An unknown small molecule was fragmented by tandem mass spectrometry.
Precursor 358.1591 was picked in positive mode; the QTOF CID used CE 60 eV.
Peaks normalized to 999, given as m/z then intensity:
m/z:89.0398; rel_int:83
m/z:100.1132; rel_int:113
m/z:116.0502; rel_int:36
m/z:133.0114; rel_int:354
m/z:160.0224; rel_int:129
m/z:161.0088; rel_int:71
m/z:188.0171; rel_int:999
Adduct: [M+H]+. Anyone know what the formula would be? C19H23N3O2S. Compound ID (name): N-[1-(2-methylpiperidin-1-yl)-1-oxopropan-2-yl]-5-phenyl-1,3-thiazole-4-carboxamide. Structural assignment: CC(NC(=O)c1ncsc1-c1ccccc1)C(=O)N1CCCCC1C.
